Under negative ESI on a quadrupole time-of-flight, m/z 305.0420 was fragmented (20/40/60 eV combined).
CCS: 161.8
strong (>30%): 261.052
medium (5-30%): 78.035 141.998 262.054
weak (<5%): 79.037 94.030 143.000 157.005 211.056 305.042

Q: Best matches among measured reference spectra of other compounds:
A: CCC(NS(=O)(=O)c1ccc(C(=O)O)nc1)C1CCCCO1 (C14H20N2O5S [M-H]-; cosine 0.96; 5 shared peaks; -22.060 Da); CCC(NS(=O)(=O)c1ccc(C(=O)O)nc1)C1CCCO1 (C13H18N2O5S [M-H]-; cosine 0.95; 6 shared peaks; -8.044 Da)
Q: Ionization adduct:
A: [M-H]-
Q: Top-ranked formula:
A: C11H12F2N2O4S
Q: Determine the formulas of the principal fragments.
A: 261.052 C10H11F2N2O2S-, 211.056 C9H11N2O2S-, 78.035 C5H4N-
Q: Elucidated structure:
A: O=C(O)c1ccc(S(=O)(=O)NCCC2CC2(F)F)cn1
Q: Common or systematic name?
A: 5-{[2-(2,2-difluorocyclopropyl)ethyl]sulfamoyl}pyridine-2-carboxylic acid
